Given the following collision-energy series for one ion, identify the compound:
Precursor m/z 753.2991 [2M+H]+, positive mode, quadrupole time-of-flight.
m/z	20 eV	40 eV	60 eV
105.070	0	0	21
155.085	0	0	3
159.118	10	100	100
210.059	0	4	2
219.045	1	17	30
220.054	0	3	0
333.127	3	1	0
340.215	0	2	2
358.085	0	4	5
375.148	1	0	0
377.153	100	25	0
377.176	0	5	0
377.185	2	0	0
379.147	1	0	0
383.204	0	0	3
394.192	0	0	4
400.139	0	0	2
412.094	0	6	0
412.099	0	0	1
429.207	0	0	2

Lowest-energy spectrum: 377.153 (C19H25N2O4S+) on top. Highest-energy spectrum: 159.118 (C12H15+) on top.
Formula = C19H24N2O4S
Smiles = Cc1cccc(C2(NC(=O)c3coc(S(=O)(=O)N(C)C)c3)CCCC2)c1
